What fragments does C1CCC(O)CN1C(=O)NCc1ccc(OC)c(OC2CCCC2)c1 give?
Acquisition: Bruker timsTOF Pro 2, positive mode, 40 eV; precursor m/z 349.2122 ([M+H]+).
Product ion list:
ABUNDANT (above 30% of base peak)	137.060 [C8H9O2+]
LESS ABUNDANT (5-30%)	84.082 [C5H10N+]; 122.037 [C7H6O2+]; 128.071 [C6H10NO2+]; 205.123 [C13H17O2+]
LOW ABUNDANCE (below 5%)	94.042 [C6H6O+]
CCS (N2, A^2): 189.5
